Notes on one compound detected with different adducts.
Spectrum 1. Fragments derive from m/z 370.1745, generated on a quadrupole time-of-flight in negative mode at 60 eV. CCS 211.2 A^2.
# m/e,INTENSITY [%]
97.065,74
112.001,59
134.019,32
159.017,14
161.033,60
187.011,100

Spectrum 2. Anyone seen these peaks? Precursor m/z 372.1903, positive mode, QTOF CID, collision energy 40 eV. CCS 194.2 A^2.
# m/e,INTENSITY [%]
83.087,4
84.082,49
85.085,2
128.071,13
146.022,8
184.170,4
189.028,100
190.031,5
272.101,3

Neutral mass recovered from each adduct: 371.1818 from 370.1745 as [M-H]-, 371.1830 from 372.1903 as [M+H]+.
State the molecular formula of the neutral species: C18H24F3N3O2
What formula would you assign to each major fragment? from the [M-H]- precursor, 161.033 C6H4F3N2-, 159.017 C6H2F3N2-, 97.065 C6H9O-
What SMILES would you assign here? c1(C(F)(F)F)ccnc(NC(=O)N2CCC(OCC3CCCC3)CC2)c1
